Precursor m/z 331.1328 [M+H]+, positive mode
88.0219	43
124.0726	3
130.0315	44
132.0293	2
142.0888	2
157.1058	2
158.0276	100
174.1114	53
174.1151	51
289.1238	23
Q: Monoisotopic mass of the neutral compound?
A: 330.1249
Q: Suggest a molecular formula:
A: C14H22N2O5S
Q: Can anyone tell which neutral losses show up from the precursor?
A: C2H2O (ketene) to 289.1238
Q: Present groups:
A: carboxylic acid, amide, methoxy, thioether, piperidine
Q: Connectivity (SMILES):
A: COCC1(C(=O)O)CCN(C(=O)C2CSCN2C(C)=O)CC1
Q: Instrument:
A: Bruker timsTOF Pro 2
Q: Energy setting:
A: 20 eV
Q: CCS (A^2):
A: 170.8
